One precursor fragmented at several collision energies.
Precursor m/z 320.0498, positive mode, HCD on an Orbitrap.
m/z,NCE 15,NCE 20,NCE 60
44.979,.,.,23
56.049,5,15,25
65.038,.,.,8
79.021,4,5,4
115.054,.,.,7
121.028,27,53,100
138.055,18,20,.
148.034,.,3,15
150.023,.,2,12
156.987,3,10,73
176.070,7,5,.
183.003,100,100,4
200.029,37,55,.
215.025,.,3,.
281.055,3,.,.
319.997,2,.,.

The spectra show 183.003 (C9H8ClS+) as the strongest signal at low energy, with 121.028 (C7H5O2+) taking its place at high energy.
ADDUCT	[M+H]+
FORMULA	C16H14ClNO2S
SMILES	c1(Cl)ccc(SCCC2NC(=O)c3ccccc3O2)cc1
